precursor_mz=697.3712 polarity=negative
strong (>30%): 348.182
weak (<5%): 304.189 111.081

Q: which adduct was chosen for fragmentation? [2M-H]-
Exact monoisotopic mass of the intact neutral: 349.1889
Write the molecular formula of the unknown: C19H27NO5
What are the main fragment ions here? 348.182 C19H26NO5-
Write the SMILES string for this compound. COc1ccc(C(=O)O)cc1CN1CCOCC1CC1CCOCC1
Instrument: Bruker timsTOF Pro 2
Collision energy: 20/40/60 eV combined
